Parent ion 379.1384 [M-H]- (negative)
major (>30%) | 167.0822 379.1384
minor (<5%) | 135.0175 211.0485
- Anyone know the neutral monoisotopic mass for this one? 380.1460
- Proposed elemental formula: C18H19F3N4O2
- Deduce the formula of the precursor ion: C18H18F3N4O2-
- To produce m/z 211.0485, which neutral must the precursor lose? C8H12N2O2
- Can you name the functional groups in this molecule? amide, benzene ring, pyrazole, trifluoromethyl
- Report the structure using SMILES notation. c1(-n2nccc2C(F)(F)F)cccc(C(=O)NC2(C(=O)NC)CCCC2)c1
- Instrument: Orbitrap ID-X
- Collision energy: NCE 20
